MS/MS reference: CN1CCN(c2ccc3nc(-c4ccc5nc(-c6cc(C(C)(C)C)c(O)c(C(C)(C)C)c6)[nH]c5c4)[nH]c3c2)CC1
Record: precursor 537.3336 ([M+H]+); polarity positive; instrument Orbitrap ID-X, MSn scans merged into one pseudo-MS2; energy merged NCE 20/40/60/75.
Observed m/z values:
intense, above 30% of base peak: 537.3337 [C33H41N6O+] | moderate, 5-30%: 452.2331 [C27H28N6O+] / 465.2407 [C28H29N6O+] / 479.2570 [C29H31N6O+] / 507.2880 [C31H35N6O+] / 521.3038 [C32H37N6O+] | faint, below 5%: 423.2287 [C26H27N6+] / 450.2317 [C28H28N5O+] / 451.2238 [C27H27N6O+]
